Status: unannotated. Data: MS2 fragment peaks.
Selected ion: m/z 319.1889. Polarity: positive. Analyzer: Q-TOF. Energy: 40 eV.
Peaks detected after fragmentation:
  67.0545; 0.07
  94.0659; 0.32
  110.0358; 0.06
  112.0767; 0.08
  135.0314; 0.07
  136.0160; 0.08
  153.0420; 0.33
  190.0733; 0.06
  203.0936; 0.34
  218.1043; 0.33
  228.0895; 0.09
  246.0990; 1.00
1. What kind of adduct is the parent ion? [M+H]+
2. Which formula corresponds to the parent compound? C15H22N6O2
3. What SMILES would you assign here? CC(C)(C)n1ncc2c(=O)[nH]c(N3CCCC(C(N)=O)C3)nc21
